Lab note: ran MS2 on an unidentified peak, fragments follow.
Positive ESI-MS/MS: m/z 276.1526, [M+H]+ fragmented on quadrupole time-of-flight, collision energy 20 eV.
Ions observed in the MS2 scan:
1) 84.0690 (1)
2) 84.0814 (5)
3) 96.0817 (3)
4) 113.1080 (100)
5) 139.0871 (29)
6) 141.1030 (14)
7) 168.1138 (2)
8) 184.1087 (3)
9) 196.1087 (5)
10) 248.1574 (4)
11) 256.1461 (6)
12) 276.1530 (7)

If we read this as [M+H]+, the neutral should be 276.1526 - 1.0073 = 275.1453 Da.
10 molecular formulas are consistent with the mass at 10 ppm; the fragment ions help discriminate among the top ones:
C12H19F2N3O2 +2.9 ppm, 100%
C12H22FN3OS -5.2 ppm, 90%
C15H18FN3O +7.0 ppm, 95%
Discriminating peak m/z 196.1087: C12H19F2N3O2 explains as C9H14N3O2+; C15H18FN3O has no candidate.
The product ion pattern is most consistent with C12H19F2N3O2 (mass error +2.9 ppm, RDBE 4).
Assigned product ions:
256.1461 C12H19FN3O2+, loss of hydrogen fluoride (FH)
248.1574 C11H20F2N3O+, loss of carbon monoxide (CO)
196.1087 C9H14N3O2+, loss of C3H6F2
184.1087 C8H14N3O2+, loss of C4H6F2
141.1030 C7H13N2O+, loss of C5H7F2NO
139.0871 C7H11N2O+, loss of C5H9F2NO
113.1080 C6H13N2+, loss of C6H7F2NO2
84.0814 C5H10N+, loss of C7H10F2N2O2
Observed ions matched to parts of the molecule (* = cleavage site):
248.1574 *CN(CCN(*)C1CC1)C(=O)NCCC(C)(F)F
196.1087 *CNC(=O)N1CCN(C2CC2)C(=O)C1
184.1087 *NC(=O)N1CCN(C2CC2)C(=O)C1
141.1030 *N1CCN(C2CC2)C(=O)C1
So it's CC(F)(F)CCNC(=O)N1CCN(C2CC2)C(=O)C1, which fits C12H19F2N3O2.
